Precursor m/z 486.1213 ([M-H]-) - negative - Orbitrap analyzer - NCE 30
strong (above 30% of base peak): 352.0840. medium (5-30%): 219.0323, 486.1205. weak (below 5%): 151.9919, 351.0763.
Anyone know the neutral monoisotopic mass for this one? 487.1299. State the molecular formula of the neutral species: C27H22ClN3O4. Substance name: Nidufexor. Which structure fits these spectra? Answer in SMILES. Cn1nc(C(=O)N(Cc2ccccc2)Cc2ccc(C(=O)O)cc2)c2c1-c1cc(Cl)ccc1OC2.
